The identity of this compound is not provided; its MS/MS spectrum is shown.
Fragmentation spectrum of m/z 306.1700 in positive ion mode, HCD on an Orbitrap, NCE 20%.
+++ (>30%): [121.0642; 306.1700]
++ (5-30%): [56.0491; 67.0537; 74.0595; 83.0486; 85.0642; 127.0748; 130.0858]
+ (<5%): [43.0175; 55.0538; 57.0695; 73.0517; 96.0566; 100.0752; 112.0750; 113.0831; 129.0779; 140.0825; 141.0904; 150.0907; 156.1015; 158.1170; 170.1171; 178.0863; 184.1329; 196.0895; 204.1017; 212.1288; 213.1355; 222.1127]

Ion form [M+H]+; neutral M computed as 306.1700 - 1.0073 = 305.1627.
There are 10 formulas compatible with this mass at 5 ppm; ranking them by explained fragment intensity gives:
C10H23N7O2S -2.2 ppm, 100%
C11H24N5O3P +3.4 ppm, 98%
C17H23NO4 +0.1 ppm, 97%
C15H25F2NOS +0.8 ppm, 74%
Tied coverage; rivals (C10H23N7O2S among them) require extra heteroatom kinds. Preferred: C17H23NO4, +0.1 ppm, RDBE 7.
Fragment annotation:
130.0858 C6H12NO2+, loss of C11H12O2
127.0748 C7H11O2+, loss of C10H13NO2
121.0642 C8H9O+, loss of C9H15NO3
85.0642 C5H9O+, loss of C12H15NO3
83.0486 C5H7O+, loss of C12H17NO3
74.0595 C3H8NO+, loss of C14H16O3
56.0491 C3H6N+, loss of C14H18O4
Product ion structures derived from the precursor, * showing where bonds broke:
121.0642 *C(C)Oc1ccccc1
85.0642 *CC1CCOC1
83.0486 *CC1CCOC1
74.0595 *OC1CN(*)C1
Structure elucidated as CC(Oc1ccccc1)C(=O)N1CC(OCC2CCOC2)C1; its formula is C17H23NO4.
